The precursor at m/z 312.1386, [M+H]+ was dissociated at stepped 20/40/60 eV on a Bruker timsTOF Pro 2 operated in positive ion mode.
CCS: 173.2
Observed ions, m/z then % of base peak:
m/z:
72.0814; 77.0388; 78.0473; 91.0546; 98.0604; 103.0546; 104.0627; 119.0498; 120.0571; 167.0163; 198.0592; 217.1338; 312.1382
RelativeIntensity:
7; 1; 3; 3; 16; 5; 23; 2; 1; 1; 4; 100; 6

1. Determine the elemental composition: C14H21N3O3S
2. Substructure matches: sulfonamide, urea, benzene ring, pyrrolidine
3. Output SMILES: CNS(=O)(=O)Cc1ccc(CNC(=O)N2CCCC2)cc1
4. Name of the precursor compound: N-({4-[(methylsulfamoyl)methyl]phenyl}methyl)pyrrolidine-1-carboxamide
